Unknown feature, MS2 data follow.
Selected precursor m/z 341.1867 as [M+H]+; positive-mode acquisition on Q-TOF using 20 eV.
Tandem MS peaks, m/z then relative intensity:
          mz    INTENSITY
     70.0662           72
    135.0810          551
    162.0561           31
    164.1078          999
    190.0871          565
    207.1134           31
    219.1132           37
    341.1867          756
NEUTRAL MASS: 340.1787
PRECURSOR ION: C20H25N2O3+
DIAGNOSTIC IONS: 70.0662 = pyrrolinium (proline/pyrrolidine immonium)
FORMULA: C20H24N2O3
GROUPS: methoxy, urea, benzene ring, pyrrolidine
SMILES: COc1cc(CNC(=O)N2CCC(Oc3ccccc3)C2)ccc1C
